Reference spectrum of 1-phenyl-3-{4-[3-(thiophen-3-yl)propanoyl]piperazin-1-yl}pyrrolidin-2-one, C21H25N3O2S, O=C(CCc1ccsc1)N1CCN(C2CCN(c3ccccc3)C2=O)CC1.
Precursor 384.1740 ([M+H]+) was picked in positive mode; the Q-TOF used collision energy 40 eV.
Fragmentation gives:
tall, >30% at m/z 113.1076 [C6H13N2+]	246.1604 [C14H20N3O+].
medium, 5-30% at m/z 97.0110 [C5H5S+]	106.0655 [C7H8N+]	111.0267 [C6H7S+]	182.0640 [C9H12NOS+]	203.1184 [C12H15N2O+]	251.1216 [C13H19N2OS+].
short, <5% at m/z 84.0685 [C4H8N2+]	208.0794 [C11H14NOS+].
